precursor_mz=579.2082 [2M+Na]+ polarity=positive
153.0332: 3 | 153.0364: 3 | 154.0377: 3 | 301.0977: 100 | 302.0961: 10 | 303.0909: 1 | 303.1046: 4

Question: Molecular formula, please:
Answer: C14H18N2O2S
Question: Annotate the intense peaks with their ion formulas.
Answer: 301.0977 C14H18N2NaO2S+, 153.0364 C8H9OS+
Question: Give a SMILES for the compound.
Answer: c1(C)cc(CN(C)C(=O)c2cc(CC)c(C)s2)no1
Question: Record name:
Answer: 4-ethyl-N,5-dimethyl-N-[(5-methyl-1,2-oxazol-3-yl)methyl]thiophene-2-carboxamide
Question: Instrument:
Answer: Bruker timsTOF Pro 2
Question: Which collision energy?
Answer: 40 eV
Question: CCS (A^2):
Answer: 238.9
